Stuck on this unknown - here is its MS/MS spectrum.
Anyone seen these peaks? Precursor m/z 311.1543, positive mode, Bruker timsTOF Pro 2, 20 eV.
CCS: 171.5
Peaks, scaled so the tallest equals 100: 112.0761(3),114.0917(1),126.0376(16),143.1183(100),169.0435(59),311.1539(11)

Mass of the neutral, [M+H]+ basis: 311.1543 - 1.0073 = 310.1470 Da
My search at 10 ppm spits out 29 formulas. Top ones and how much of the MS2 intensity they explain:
C11H23FN4O3S -1.5 ppm, 67%
C14H22N4O2S +2.2 ppm, 100%
C13H24ClFN2O3 +3.5 ppm, 91%
C13H24ClFN2O3 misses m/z 126.0376; C14H22N4O2S gets it as C6H8NS+.
The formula C14H22N4O2S best accounts for the observed fragments, at +2.2 ppm and RDBE 6.
Identify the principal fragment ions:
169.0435 C7H9N2OS+, loss of C7H14N2O
143.1183 C7H15N2O+, loss of C7H8N2OS
126.0376 C6H8NS+, loss of C8H15N3O2
Our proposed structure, CNC(=O)C1CCCN(C(=O)NCc2nc(C)c(C)s2)C1, matches the formula C14H22N4O2S.
